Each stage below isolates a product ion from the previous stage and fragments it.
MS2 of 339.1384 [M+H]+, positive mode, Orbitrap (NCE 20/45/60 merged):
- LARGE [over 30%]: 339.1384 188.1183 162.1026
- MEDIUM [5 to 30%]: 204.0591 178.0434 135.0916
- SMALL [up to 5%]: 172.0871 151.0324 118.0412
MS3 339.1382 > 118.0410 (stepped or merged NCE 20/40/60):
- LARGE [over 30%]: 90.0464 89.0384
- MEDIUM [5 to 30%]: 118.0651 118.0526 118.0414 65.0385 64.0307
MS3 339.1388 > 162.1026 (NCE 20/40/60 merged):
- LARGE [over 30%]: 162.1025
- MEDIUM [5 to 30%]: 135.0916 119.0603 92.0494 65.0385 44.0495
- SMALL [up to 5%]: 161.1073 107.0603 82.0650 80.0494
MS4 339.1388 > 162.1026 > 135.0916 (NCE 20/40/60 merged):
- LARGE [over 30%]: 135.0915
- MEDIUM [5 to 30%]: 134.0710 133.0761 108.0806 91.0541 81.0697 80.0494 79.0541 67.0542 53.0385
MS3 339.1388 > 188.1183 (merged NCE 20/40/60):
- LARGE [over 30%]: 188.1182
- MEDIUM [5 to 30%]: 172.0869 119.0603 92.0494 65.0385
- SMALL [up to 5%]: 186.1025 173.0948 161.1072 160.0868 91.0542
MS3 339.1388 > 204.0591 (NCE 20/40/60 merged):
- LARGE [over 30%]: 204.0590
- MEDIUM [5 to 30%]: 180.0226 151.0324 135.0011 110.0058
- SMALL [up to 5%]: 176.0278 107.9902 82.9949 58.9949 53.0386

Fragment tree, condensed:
C17H19N6S+ -(C11H15N3S)-> C6H4N3+
C17H19N6S+ -(C8H7N3S)-> C9H12N3+ -(CHN)-> C8H11N2+
C17H19N6S+ -(C6H5N3S)-> C11H14N3+
C17H19N6S+ -(C7H9N3)-> C10H10N3S+
- Based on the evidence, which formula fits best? C17H18N6S
- Resolved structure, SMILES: c1cc2sc(N3CCN(c4ncnc5c4CCC5)CC3)nc2cn1
